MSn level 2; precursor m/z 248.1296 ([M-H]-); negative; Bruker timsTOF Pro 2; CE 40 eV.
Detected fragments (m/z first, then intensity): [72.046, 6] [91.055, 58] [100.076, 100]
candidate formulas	C7H19N7OS (-1.2 ppm), C14H19NO3 (+1.5 ppm), C11H20FNO4 (-3.1 ppm), C12H16FN5 (-8.4 ppm); 8 CHNOPSFCl formulas within 10 ppm
formula	C14H19NO3
fragments	100.076 C5H10NO-; 91.055 C7H7-; 72.046 C3H6NO-
rdbe	6
smiles	CCC(C)C(=O)NCCc1cccc(C(=O)O)c1
